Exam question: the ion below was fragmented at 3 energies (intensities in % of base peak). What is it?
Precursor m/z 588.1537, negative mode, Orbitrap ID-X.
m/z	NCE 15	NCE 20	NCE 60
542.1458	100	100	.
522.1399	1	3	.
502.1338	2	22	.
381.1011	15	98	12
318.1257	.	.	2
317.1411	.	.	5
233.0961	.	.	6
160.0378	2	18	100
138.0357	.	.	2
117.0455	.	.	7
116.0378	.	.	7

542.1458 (C26H23F3N5O3S-) rules the low-energy spectrum, and 160.0378 (C7H5F3N-) rules the high-energy one.
Ion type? [M+HCOO]-
Main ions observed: 542.1458 C26H23F3N5O3S-, 160.0378 C7H5F3N-
Predicted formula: C26H24F3N5O3S
2D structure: FC(F)(F)c1ccc(NC(=O)NCCCc2cc(-c3ccccc3)n(-c3ccc(S(N)(=O)=O)cc3)n2)cc1
Compound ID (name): PTUPB
